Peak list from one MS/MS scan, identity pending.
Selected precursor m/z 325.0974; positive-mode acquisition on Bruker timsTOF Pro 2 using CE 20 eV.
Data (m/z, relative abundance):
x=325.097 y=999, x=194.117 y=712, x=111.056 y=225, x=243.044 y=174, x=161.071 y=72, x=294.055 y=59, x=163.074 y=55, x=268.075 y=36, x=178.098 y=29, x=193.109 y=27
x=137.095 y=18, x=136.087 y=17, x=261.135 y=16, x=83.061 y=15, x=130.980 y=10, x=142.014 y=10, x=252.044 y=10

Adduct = [M+H]+
Formula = C13H16N4O4S
Smiles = CN1C(=O)CC(NS(=O)(=O)c2ccco2)C1c1ccnn1C
